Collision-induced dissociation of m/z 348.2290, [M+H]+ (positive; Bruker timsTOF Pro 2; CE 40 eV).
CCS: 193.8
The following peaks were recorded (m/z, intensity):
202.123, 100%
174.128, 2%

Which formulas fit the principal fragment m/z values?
202.123 C13H16NO+
What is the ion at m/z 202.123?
C13H16NO+
Neutral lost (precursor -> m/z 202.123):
C6H14N2O2
Formula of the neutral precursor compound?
C19H29N3O3
Anyone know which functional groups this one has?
amide; alcohol; secondary amine; aniline nitrogen; benzene ring; morpholine
In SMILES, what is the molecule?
O=C(NCC1(CO)COCCN1)c1ccc(N2CCCCCC2)cc1
